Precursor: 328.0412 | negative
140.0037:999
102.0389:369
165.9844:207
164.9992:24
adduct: [M-H]-
candidate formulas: C14H16ClNO4S (-1.2 ppm), C14H14Cl2FN3O (-4.0 ppm), C13H13F2N3OS2 (+5.1 ppm), C11H15F3NO3PS (+6.8 ppm), C12H19Cl2FNO2P (-9.0 ppm); 86 CHNOPSFCl formulas within 10 ppm
formula: C14H16ClNO4S
groups: carboxylic acid; amide; methoxy; thioether; benzene ring; aryl chloride
smiles: COc1ccc(Cl)cc1CC(=O)NC1(C(=O)O)CCSC1
instrument: Bruker timsTOF Pro 2
collision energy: 60 eV
ccs: 248.2
